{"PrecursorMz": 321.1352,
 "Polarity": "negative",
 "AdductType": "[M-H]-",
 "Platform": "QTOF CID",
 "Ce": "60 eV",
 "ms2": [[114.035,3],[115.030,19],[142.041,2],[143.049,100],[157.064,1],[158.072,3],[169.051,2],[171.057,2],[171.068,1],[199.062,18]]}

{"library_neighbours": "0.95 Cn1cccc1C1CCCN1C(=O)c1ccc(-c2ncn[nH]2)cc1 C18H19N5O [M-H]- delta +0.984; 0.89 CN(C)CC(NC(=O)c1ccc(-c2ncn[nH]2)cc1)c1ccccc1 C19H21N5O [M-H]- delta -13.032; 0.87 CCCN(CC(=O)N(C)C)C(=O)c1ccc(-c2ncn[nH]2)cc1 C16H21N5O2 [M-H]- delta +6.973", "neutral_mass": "322.1430", "candidate_formulas": "C18H18N4O2 (-1.6 ppm), C16H17F3N4 (+6.0 ppm), C14H26O6S (-7.9 ppm); 37 CHNOPSFCl formulas within 10 ppm", "formula": "C18H18N4O2", "fragments": "199.062 C10H7N4O-; 114.035 C8H4N-", "smiles": "COc1cccc(CN(C)C(=O)c2ccc(-c3ncn[nH]3)cc2)c1"}
